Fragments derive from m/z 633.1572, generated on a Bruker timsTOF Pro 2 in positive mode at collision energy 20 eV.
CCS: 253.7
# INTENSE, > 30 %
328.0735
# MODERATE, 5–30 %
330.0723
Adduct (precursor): [2M+Na]+
Neutral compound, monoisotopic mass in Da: 305.0834
Provide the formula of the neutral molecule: C14H15N3O3S
